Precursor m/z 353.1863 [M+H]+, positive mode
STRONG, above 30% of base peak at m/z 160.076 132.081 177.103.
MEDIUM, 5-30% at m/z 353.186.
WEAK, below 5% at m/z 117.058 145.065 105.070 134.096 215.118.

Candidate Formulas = C21H24N2O3 (+0.9 ppm), C14H21FN8O2 (+5.3 ppm), C16H30FO5P (-7.0 ppm), C13H25FN4O6 (+9.1 ppm); 47 CHNOPSFCl formulas within 10 ppm
Formula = C21H24N2O3
Smiles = COCC1(NC(=O)c2ccc(C3CC3)nc2C)COc2ccccc2C1
Instrument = Bruker timsTOF Pro 2
Collision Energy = 40 eV
Ccs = 189.9
